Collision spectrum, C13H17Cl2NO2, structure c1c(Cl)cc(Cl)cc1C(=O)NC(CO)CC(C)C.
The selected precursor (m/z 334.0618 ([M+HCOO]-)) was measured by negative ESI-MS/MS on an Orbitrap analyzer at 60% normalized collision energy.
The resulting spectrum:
41.9981 100.0; 44.9977 38.3; 144.9611 12.2
